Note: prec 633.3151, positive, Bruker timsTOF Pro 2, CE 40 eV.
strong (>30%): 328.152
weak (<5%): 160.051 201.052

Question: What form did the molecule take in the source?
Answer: [2M+Na]+
Question: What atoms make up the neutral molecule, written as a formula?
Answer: C17H23NO4
Question: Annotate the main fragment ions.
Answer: 328.152 C17H23NNaO4+
Question: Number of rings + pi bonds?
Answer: 7
Question: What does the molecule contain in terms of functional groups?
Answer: amide; methoxy; benzene ring; morpholine
Question: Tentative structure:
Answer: COc1cc(C)ccc1OCC(=O)N1CCOC(C2CC2)C1
Question: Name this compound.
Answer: 1-(2-cyclopropylmorpholin-4-yl)-2-(2-methoxy-4-methylphenoxy)ethan-1-one
